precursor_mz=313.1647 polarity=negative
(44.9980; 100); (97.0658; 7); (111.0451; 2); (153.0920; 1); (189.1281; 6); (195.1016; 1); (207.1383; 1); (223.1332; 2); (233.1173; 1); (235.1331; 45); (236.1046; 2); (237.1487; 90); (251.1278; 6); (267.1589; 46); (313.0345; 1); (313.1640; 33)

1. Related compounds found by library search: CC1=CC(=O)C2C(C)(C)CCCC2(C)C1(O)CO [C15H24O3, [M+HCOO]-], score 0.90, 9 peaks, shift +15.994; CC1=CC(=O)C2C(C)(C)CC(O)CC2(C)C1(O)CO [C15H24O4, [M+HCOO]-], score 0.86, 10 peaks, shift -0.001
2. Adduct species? [M+HCOO]-
3. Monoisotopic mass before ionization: 268.1675
4. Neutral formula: C15H24O4
5. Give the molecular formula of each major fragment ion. 267.1589 C15H23O4-; 237.1487 C14H21O3-; 235.1331 C14H19O3-; 189.1281 C13H17O-; 97.0658 C6H9O-
6. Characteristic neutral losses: CH2O2 (formic acid from the adduct) to 267.1589
7. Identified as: Ustusol a
8. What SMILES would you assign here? CC1=CC(=O)C2C(C)(C)C(O)CCC2(C)C1(O)CO
9. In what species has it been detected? Aspergillus ustus
10. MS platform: Orbitrap ID-X
11. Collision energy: NCE 15
